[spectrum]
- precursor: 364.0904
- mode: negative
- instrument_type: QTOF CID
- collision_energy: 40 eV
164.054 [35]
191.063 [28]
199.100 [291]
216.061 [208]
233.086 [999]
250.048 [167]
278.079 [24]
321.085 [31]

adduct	[M-H]-
neutral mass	365.0980
candidate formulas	C20H13F2N3O2 (+0.3 ppm), C15H19N5O2S2 (-0.9 ppm), C12H23ClF2NO5P (+1.7 ppm), C8H19ClF2N7O3P (+9.1 ppm), C11H16F5N3O5 (-9.1 ppm); 119 CHNOPSFCl formulas within 10 ppm
formula	C15H19N5O2S2
precursor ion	C15H18N5O2S2-
fragments	321.085 C14H17N4OS2-, 250.048 C11H12N3S2-, 216.061 C11H10N3S-
smiles	CC(Sc1nc(N)c2c3c(sc2n1)CCCCC3)C(=O)NC(N)=O
